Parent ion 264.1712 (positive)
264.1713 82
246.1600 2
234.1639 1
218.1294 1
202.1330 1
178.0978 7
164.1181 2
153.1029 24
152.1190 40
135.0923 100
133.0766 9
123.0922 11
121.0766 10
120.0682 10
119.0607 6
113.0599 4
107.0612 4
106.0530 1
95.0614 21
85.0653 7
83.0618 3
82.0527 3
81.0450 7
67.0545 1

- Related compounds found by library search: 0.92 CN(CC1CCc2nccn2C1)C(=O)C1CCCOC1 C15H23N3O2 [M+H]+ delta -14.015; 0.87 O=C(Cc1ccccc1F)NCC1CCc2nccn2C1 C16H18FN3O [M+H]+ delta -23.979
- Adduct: [M+H]+
- Elemental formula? C14H21N3O2
- Looking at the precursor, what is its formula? C14H22N3O2+
- 2D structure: O=C(NCC1CCc2nccn2C1)C1CCCOC1
- MS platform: Bruker timsTOF Pro 2
- CE: 40 eV
- CCS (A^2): 161.4
